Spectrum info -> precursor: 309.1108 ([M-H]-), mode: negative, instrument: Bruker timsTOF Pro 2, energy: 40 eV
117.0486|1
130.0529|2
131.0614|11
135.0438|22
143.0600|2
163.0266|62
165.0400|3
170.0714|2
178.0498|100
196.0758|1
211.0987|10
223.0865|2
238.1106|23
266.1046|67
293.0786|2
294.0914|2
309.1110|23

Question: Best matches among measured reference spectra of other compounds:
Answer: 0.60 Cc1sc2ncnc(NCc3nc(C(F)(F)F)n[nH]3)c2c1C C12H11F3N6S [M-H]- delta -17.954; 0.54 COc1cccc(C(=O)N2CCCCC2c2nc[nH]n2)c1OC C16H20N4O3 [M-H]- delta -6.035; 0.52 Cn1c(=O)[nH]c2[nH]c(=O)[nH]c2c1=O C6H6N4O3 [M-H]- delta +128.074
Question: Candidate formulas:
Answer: C15H14N6O2 (+0.8 ppm), C15H22N2OS2 (+2.3 ppm), C13H24FO3PS (+4.2 ppm), C14H19ClN4O2 (-5.1 ppm); 45 CHNOPSFCl formulas within 10 ppm
Question: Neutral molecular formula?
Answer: C15H14N6O2
Question: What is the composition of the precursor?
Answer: C15H13N6O2-
Question: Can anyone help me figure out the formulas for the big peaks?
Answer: 178.0498 C7H6N4O2-, 163.0266 C6H3N4O2-, 131.0614 C8H7N2-
Question: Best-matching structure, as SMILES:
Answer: Cn1c(=O)[nH]c(=O)c2[nH]c(CCc3nc4ccccc4[nH]3)nc21
